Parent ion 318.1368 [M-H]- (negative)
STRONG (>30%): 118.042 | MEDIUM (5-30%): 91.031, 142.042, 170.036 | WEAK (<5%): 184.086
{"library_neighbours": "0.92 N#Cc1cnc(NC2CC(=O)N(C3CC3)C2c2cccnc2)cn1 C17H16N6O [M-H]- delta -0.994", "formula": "C18H17N5O", "smiles": "N#Cc1ccc(NC2CC(=O)N(C3CC3)C2c2cccnc2)nc1", "instrument": "Bruker timsTOF Pro 2", "collision_energy": "40 eV", "ccs": "176.9"}
